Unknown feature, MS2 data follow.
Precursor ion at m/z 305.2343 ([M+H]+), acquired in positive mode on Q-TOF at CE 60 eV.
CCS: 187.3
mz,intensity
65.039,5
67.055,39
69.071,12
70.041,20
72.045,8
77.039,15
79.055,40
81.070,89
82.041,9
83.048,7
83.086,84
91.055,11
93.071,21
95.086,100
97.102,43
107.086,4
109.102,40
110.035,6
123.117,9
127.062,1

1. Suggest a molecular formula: C17H28N4O
2. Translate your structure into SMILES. O=C(Cn1ccnn1)NCC1(C2CCCCC2)CCCCC1
3. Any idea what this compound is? N-({[1,1'-bi(cyclohexane)]-1-yl}methyl)-2-(1H-1,2,3-triazol-1-yl)acetamide
